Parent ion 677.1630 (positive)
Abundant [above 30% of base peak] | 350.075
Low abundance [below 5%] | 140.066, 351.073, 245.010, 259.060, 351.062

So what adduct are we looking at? [2M+Na]+
Molecular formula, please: C11H16F3N3O3S
Instrument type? Bruker timsTOF Pro 2
Energy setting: stepped 20/40/60 eV
